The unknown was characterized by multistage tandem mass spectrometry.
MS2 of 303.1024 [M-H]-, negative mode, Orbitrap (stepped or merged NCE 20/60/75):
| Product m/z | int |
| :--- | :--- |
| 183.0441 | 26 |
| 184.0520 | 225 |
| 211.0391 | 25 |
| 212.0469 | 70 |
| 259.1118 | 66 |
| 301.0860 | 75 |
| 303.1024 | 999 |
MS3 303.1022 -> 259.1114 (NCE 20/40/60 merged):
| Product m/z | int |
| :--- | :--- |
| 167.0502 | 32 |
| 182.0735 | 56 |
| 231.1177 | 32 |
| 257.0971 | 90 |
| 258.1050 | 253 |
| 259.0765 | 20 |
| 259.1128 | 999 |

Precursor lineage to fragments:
C20H15O3- -(CO2)-> C19H15O-
Question: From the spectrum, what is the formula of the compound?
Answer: C20H16O3
Question: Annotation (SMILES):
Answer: O=C1CCc2cccc3c(O)c(Cc4ccccc4)c(O)c1c23
